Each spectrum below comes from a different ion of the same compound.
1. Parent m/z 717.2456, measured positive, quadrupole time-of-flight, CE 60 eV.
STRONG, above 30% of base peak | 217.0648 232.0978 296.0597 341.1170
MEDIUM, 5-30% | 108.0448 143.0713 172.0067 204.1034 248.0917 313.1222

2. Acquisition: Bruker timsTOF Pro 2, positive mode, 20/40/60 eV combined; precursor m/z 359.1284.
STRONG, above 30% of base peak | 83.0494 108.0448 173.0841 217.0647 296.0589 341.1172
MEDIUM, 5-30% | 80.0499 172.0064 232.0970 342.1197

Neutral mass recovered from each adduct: 358.1192 from 717.2456 as [2M+H]+, 358.1211 from 359.1284 as [M+H]+.
Formula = C15H22N2O6S
Fragments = from the [M+H]+ precursor, 341.1172 C15H21N2O5S+, 296.0589 C13H14NO5S+, 217.0647 C8H13N2O3S+, 173.0841 C11H11NO+, 108.0448 C6H6NO+
Smiles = CN(C)S(=O)(=O)c1ccc(O)c(NC(=O)CC(C)(C)CC(=O)O)c1
